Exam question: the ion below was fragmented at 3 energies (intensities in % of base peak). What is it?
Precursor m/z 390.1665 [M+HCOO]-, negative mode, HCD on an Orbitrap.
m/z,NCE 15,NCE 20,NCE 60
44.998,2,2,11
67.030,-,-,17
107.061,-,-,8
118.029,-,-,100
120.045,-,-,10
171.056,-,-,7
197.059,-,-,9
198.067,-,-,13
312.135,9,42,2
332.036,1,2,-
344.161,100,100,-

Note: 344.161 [C18H22N3O4-] is the top peak at low CE, replaced by 118.029 [C7H4NO-] once the energy is high.
1. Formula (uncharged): C18H23N3O4
2. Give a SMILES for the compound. CCC(CC)n1nccc1C(=O)NC(C(=O)OC)c1cccc(O)c1
